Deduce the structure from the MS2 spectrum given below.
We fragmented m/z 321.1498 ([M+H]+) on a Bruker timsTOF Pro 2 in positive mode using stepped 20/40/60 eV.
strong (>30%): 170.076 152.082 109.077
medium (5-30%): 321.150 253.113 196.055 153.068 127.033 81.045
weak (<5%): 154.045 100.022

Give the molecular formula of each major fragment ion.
170.076 C7H12N3S+, 152.082 C7H10N3O+, 109.077 C6H9N2+
Ion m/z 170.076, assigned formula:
C7H12N3S+
Formula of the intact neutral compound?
C14H20N6OS
Which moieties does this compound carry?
aniline nitrogen; urea; piperazine; pyrazole; thiazole
Elucidated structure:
O=C(NCCCn1cccn1)N1CCN(c2nccs2)CC1
